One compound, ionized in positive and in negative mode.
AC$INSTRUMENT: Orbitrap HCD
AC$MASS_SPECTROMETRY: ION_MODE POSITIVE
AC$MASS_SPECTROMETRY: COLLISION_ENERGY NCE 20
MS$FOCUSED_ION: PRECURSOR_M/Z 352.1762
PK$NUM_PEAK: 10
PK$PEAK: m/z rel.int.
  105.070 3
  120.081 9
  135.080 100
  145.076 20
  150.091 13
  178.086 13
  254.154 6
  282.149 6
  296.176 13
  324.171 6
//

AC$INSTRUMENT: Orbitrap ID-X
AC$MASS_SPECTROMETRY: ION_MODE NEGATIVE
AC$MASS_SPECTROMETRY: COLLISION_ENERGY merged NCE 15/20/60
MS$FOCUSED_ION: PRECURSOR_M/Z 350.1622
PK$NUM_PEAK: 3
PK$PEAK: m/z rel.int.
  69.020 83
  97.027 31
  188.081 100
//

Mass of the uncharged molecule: 351.1689 from 352.1762 as [M+H]+; 351.1695 from 350.1622 as [M-H]-.
1. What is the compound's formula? C19H21N5O2
2. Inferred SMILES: COc1ccc(CCNC(=O)C(Cc2ccccc2)n2cnnn2)cc1
